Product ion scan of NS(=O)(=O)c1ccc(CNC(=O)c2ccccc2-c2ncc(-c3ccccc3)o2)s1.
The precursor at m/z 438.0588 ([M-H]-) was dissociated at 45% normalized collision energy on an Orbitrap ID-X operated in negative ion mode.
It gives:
41.9981; 8 [CNO-] | 61.9701; 8 [NOS-] | 63.9620; 3 [O2S-] | 77.9650; 100 [NO2S-] | 79.9807; 39 [H2NO2S-] |
110.0066; 21 [C5H4NS-] | 116.0502; 56 [C8H6N-] | 146.0244; 28 | 157.0403; 16 [C9H5N2O-] | 161.9685; 16 [C4H4NO2S2-] |
174.9763; 6 [C5H5NO2S2-] | 185.0353; 10 [C10H5N2O2-] | 234.0796; 7 | 252.0361; 8 | 262.0748; 36 [C16H10N2O2-] |
263.0826; 35 [C16H11N2O2-]
